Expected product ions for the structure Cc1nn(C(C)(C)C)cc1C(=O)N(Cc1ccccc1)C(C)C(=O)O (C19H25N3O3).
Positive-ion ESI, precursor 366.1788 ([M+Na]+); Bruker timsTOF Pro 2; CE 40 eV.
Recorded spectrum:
- above 30% of base peak: 91.054 [C7H7+] 105.042 [C4H6N2Na+] 109.040 [C5H5N2O+] 149.033
- 5-30%: 91.061 110.038 134.095 134.098 [C9H12N+] 165.104 [C9H13N2O+]
- below 5%: 106.987 233.155
